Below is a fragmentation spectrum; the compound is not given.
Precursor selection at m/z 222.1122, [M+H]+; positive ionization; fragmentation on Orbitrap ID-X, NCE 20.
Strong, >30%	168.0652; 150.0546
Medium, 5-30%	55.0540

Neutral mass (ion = [M+H]+): 222.1122 - 1.0073 = 221.1049 Da.
My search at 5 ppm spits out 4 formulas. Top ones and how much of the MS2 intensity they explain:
C12H15NO3 -1.2 ppm, 100%
C7H16ClN5O +2.6 ppm, 100%
C6H16N5O2P +3.4 ppm, 100%
Rather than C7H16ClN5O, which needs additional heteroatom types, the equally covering C12H15NO3 is selected (-1.2 ppm, RDBE 6).
Product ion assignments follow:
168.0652 C8H10NO3+, loss of C4H6
150.0546 C8H8NO2+, loss of C4H8O
55.0540 C4H7+, loss of C8H9NO3
Possible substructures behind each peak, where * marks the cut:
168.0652 *Oc1nc(C)cc(C)c1C(=O)O
150.0546 *c1nc(C)cc(C)c1C(=O)O
55.0540 *C1CCC1
The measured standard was 2-cyclobutoxy-4,6-dimethylpyridine-3-carboxylic acid (C12H15NO3), SMILES Cc1cc(C)c(C(=O)O)c(OC2CCC2)n1.
